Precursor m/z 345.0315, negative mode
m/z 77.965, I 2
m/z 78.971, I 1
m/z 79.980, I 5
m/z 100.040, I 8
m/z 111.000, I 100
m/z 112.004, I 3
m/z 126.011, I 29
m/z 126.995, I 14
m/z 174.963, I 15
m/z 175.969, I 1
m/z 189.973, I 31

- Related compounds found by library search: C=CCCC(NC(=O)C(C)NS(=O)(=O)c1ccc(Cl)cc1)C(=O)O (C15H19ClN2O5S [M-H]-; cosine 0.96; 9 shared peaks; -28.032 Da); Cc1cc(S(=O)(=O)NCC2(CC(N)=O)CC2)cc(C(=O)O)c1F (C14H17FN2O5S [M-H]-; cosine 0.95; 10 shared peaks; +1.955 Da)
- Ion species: [M-H]-
- Monoisotopic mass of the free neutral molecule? 346.0390
- Which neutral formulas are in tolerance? C13H15ClN2O5S (-0.7 ppm), C13H15ClF4O2S (-8.6 ppm), C12H7ClF4N6 (+8.9 ppm); 135 CHNOPSFCl formulas within 10 ppm
- Predicted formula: C13H15ClN2O5S
- Parent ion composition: C13H14ClN2O5S-
- Determine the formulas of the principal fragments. 189.973 C6H5ClNO2S-, 174.963 C6H4ClO2S-, 111.000 C6H4Cl-, 100.040 C4H6NO2-, 79.980 H2NO2S-
- Moieties: carboxylic acid, amide, sulfonamide, benzene ring, aryl chloride
- What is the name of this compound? 1-[2-(4-chlorobenzenesulfonamido)propanamido]cyclopropane-1-carboxylic acid
- Inferred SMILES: CC(NS(=O)(=O)c1ccc(Cl)cc1)C(=O)NC1(C(=O)O)CC1
- Instrument: Bruker timsTOF Pro 2
- Which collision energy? 60 eV
- Collision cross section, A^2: 173.2
